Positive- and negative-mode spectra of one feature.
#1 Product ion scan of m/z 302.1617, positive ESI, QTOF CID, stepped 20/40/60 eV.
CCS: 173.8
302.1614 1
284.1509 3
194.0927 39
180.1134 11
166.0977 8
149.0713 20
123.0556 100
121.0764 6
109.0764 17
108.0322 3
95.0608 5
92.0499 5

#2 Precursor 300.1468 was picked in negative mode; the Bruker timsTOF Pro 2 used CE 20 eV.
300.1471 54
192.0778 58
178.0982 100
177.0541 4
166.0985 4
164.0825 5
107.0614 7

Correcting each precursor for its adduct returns 301.1544 from 302.1617 as [M+H]+; 301.1541 from 300.1468 as [M-H]-.
formula	C15H19N5O2
fragments	from the [M+H]+ precursor, 194.0927 C9H12N3O2+; 180.1134 C9H14N3O+; 149.0713 C8H9N2O+; 123.0556 C6H7N2O+; 109.0764 C6H9N2+
smiles	CCc1[nH]ncc1C(=O)N(C)CC(=O)Nc1cc(C)ccn1
name	2-[1-(5-ethyl-1H-pyrazol-4-yl)-N-methylformamido]-N-(4-methylpyridin-2-yl)acetamide
